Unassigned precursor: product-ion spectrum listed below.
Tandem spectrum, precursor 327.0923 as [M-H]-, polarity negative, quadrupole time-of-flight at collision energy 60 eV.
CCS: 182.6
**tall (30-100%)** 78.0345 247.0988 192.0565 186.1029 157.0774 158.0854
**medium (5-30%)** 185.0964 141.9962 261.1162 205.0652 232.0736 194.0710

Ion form [M-H]-; neutral M computed as 327.0923 + 1.0073 = 328.0996.
Tolerance 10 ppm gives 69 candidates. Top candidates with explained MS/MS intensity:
C16H16N4O2S +0.5 ppm, 100%
C13H17FN4O3S -2.9 ppm, 98%
C14H21N2O3PS -4.5 ppm, 100%
Candidate C16H16N4O2S preferred (+0.5 ppm, RDBE 11); candidates such as C14H21N2O3PS achieve the same coverage only with more heteroatom kinds.
Major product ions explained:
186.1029 C11H12N3-, loss of C5H3NO2S
158.0854 C10H10N2-, loss of C6H5N2O2S
157.0774 C10H9N2-, loss of C6H6N2O2S
141.9962 C5H4NO2S-, loss of C11H11N3
78.0345 C5H4N-, loss of C11H11N3O2S
Possible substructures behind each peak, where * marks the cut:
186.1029 *Nc1cccc(-c2nc(C)c(C)[nH]2)c1
141.9962 *S(=O)(=O)c1cccnc1
78.0345 *c1cccnc1
Structure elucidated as Cc1nc(-c2cccc(NS(=O)(=O)c3cccnc3)c2)[nH]c1C; its formula is C16H16N4O2S.
